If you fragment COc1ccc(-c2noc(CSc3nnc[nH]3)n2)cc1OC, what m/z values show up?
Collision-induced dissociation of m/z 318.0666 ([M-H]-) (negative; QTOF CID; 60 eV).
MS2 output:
    m/z (Th)     Relative
     70.9837           35
     98.9900          100
     99.9980           51
    111.9962            3
    119.0234            2
    147.0193            3
CCS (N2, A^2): 175.0
